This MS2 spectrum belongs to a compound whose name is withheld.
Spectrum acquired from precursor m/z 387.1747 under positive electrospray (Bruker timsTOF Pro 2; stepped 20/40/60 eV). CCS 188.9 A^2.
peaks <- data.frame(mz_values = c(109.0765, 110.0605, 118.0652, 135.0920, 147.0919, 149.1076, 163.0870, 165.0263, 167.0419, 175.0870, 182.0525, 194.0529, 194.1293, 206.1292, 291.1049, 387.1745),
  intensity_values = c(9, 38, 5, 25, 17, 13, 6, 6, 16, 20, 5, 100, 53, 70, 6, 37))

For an [M+H]+ ion, the uncharged species has mass 387.1747 - 1.0073 = 386.1674 Da.
Entry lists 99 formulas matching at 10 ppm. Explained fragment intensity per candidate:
C16H21F3N6O2 -1.0 ppm, 99%
C19H20F2N6O +2.0 ppm, 99%
C13H22N8O6 +3.1 ppm, 100%
Coverage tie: C19H20F2N6O and C13H22N8O6. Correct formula C19H20F2N6O, mass error +2.0 ppm, RDBE 12.
Reading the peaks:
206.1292 C11H16N3O+, loss of C8H5F2N3
194.1293 C10H16N3O+, loss of C9H5F2N3
194.0529 C9H6F2N3+, loss of C10H15N3O
175.0870 C10H11N2O+, loss of C9H10F2N4
167.0419 C8H5F2N2+, loss of C11H16N4O
149.1076 C9H13N2+, loss of C10H8F2N4O
147.0919 C9H11N2+, loss of C10H10F2N4O
135.0920 C8H11N2+, loss of C11H10F2N4O
110.0605 C6H8NO+, loss of C13H13F2N5
Fragment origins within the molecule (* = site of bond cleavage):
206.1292 *CC1CC(=O)N(C)C1c1cnn(C)c1C
194.1293 *C1CC(=O)N(C)C1c1cnn(C)c1C
194.0529 *CNc1ncnc2cc(F)c(F)cc12
167.0419 *c1ncnc2cc(F)c(F)cc12
Output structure Cc1c(C2C(CNc3ncnc4cc(F)c(F)cc34)CC(=O)N2C)cnn1C, formula C19H20F2N6O.
Without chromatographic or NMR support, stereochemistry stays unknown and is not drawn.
